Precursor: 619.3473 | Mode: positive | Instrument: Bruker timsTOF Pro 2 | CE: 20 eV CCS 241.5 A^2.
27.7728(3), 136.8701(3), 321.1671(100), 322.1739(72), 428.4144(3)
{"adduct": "[2M+Na]+", "neutral_mass": "298.1794", "formula": "C17H22N4O"}
